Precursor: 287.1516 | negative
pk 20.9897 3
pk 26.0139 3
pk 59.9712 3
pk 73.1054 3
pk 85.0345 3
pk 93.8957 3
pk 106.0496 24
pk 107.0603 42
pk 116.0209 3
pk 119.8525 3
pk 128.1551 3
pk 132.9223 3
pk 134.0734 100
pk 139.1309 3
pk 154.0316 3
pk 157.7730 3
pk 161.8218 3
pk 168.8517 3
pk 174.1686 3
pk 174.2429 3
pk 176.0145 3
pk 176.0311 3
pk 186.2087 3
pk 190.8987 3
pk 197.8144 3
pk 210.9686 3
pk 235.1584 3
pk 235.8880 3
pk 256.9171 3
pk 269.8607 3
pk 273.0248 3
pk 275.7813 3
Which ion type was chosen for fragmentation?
[M-H]-
exact_mass_neutral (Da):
288.1586
Formulas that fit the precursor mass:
C15H20N4O2 (+0.9 ppm), C15H28OS2 (+2.5 ppm), C12H24ClF3N2 (+3.0 ppm), C13H19F3N4 (+9.4 ppm); 15 CHNOPSFCl formulas within 10 ppm
So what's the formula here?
C15H20N4O2
Which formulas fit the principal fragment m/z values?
235.1584 C12H19N4O-, 134.0734 C7H8N3-, 107.0603 C6H7N2-
Functional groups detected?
amide; pyrimidine
Structure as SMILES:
O=C(CCCNC(=O)C1CC1)Nc1cnc(C2CC2)nc1
Instrument:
Bruker timsTOF Pro 2
Collision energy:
60 eV
CCS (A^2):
198.1
